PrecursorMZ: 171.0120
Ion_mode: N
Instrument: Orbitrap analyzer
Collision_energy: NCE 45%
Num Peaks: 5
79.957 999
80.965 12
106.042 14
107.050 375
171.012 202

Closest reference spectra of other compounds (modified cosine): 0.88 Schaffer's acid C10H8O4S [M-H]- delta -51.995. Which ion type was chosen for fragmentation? [M-H]-. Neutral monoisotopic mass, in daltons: 172.0194. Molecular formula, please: C7H8O3S. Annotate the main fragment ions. 79.957 O3S-. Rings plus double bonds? 4. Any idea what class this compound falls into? Benzene and substituted derivatives / Benzenesulfonic acids and derivatives. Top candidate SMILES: Cc1ccc(S(=O)(=O)O)cc1. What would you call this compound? P-toluenesulfonic acid.
